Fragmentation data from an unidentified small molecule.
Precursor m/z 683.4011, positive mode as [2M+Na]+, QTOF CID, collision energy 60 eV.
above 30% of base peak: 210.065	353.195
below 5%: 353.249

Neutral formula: C18H26N4O2. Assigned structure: Cc1cccc2nc(CNC(=O)N3CCOCC3CC(C)C)cn12.
